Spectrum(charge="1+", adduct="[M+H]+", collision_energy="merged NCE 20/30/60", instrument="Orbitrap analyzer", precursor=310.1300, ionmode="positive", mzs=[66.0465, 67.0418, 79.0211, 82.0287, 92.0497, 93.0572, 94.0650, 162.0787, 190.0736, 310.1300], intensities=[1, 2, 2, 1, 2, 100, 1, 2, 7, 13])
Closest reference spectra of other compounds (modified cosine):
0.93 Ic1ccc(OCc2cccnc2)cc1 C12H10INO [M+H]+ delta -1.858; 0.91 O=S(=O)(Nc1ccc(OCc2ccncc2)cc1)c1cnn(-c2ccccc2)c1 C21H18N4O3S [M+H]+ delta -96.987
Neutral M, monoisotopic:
309.1226
Formulas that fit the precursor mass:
C16H15N5O2 (+0.5 ppm), C10H20ClF4N3O (-1.2 ppm), C13H24FNO2S2 (-1.7 ppm); 16 CHNOPSFCl formulas within 5 ppm
Elemental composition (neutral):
C16H15N5O2
Fragment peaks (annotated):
93.0572 C6H7N+
2D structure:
Cn1nncc1C(=O)Nc1ccc(OCc2ccncc2)cc1
